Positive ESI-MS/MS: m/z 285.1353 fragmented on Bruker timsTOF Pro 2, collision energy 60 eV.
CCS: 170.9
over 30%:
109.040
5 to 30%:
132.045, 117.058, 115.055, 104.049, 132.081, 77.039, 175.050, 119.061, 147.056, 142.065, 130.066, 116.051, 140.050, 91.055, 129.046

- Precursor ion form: [M+H]+
- Composition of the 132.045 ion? C8H6NO+
- Molecular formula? C15H16N4O2
- Which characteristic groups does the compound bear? amide, benzene ring, pyrazole
- Connectivity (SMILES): Cn1nccc1C(=O)N1CCCc2cc(C(N)=O)ccc21
- Structure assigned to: 1-(1-methyl-1H-pyrazole-5-carbonyl)-1,2,3,4-tetrahydroquinoline-6-carboxamide
